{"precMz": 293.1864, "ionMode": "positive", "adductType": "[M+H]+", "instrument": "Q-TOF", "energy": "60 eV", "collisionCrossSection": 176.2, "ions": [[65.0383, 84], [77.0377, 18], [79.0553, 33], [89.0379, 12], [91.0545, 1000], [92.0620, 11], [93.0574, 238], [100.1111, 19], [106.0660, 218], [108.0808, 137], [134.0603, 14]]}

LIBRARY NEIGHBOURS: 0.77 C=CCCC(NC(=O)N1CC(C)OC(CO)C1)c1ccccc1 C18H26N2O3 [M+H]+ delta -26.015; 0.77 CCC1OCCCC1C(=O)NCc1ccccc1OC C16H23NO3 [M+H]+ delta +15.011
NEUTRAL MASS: 292.1787
FORMULA: C16H24N2O3
FRAGMENTS: 108.0808 C7H10N+; 106.0660 C7H8N+; 93.0574 C6H7N+; 91.0545 C7H7+; 65.0383 C5H5+
RDBE: 6
SMILES: CCCCC(COC)NC(=O)C(=O)Nc1ccccc1C
NAME: N-(1-methoxyhexan-2-yl)-N'-(2-methylphenyl)ethanediamide
